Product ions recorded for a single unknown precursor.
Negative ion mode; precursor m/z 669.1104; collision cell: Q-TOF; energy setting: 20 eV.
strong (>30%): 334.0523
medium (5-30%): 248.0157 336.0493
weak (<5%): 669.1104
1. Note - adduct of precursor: [2M-H]-
2. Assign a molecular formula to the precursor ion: C26H35Cl2N2O10S2-
3. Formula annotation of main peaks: 334.0523 C13H17ClNO5S-, 248.0157 C9H11ClNO3S-
4. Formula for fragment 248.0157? C9H11ClNO3S-
5. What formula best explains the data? C13H18ClNO5S
6. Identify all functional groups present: carboxylic acid; methoxy; sulfonamide; benzene ring; aryl chloride
7. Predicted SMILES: CCN(C(C)CC(=O)O)S(=O)(=O)c1ccc(OC)c(Cl)c1
8. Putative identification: 3-(N-ethyl-3-chloro-4-methoxybenzenesulfonamido)butanoic acid
